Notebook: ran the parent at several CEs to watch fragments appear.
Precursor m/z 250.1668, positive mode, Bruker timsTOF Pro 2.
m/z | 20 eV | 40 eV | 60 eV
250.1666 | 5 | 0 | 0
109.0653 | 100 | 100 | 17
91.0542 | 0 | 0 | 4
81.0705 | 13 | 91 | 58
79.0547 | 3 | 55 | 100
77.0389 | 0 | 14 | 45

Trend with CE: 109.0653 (C7H9O+) dominant early, 79.0547 (C6H7+) dominant late.
How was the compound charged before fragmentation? [M+H]+
Major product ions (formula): 109.0653 C7H9O+, 81.0705 C6H9+, 79.0547 C6H7+, 77.0389 C6H5+
Candidate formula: C12H19N5O
Output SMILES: CCCC(NC(=O)C1C2CCCC21)c1nnn[nH]1
What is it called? N-[1-(1H-1,2,3,4-tetrazol-5-yl)butyl]bicyclo[3.1.0]hexane-6-carboxamide
